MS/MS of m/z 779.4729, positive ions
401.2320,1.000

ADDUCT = [2M+Na]+
FORMULA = C23H30N4O
PRECURSOR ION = C46H60N8NaO2+
FRAGMENTS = 401.2320 C23H30N4NaO+
INSTRUMENT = Bruker timsTOF Pro 2
COLLISION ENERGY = 20/40/60 eV combined
CCS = 286.8
